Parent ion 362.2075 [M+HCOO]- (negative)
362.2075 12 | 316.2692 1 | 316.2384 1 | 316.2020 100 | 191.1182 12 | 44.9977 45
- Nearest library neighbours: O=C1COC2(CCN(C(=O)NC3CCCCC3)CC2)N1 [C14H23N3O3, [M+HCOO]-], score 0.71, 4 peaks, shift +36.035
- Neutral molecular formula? C18H27N3O2
- For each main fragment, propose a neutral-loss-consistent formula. 316.2020 C18H26N3O2-, 191.1182 C11H15N2O-
- What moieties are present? amide; urea; benzene ring
- Which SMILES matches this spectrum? CCCCNC(=O)c1cccc(NC(=O)NC2CCCCC2)c1
- Instrument: Orbitrap ID-X
- Energy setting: NCE 15%
